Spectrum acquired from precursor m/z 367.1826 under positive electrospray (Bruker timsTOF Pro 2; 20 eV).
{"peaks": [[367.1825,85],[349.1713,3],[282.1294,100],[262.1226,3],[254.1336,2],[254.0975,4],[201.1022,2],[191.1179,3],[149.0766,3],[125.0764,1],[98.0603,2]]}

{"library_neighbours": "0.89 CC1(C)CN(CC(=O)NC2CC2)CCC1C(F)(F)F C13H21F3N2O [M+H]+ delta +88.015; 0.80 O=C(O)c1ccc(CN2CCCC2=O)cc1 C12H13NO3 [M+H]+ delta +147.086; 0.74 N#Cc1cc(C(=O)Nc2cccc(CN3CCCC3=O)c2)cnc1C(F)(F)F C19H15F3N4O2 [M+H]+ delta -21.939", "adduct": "[M+H]+", "formula": "C22H23FN2O2", "precursor_ion": "C22H24FN2O2+", "fragments": "282.1294 C18H17FNO+; 254.0975 C16H13FNO+", "rdbe": "12", "name": "1-(3-fluorophenyl)-N-{3-[(2-oxopyrrolidin-1-yl)methyl]phenyl}cyclobutane-1-carboxamide", "smiles": "O=C1CCCN1Cc1cccc(NC(=O)C2(c3cccc(F)c3)CCC2)c1"}
